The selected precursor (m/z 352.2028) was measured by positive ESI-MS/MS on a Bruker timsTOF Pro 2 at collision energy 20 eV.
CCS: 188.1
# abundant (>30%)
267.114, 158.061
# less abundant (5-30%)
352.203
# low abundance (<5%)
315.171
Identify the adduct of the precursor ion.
[M+H]+
Neutral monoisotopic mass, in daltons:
351.1947
Candidate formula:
C21H25N3O2
Looking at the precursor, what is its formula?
C21H26N3O2+
Which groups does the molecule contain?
amide; tertiary amine; benzene ring; indole; piperidine; furan
SMILES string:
Cn1cc(C(=O)NCC(c2ccco2)N2CCCCC2)c2ccccc21
